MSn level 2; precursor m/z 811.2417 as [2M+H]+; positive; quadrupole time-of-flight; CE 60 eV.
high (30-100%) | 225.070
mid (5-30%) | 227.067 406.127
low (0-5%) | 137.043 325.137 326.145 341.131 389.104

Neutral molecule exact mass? 405.1181
Identify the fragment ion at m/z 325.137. C19H21N2OS+
What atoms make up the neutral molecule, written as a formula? C19H23N3O3S2
Functional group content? amide; aniline nitrogen; sulfonamide; benzene ring; pyrrolidine; thiophene
Common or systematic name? 2-methyl-1-{2-oxo-2-[2-(thiophen-2-yl)pyrrolidin-1-yl]ethyl}-2,3-dihydro-1H-indole-5-sulfonamide
Assigned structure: CC1Cc2cc(S(N)(=O)=O)ccc2N1CC(=O)N1CCCC1c1cccs1
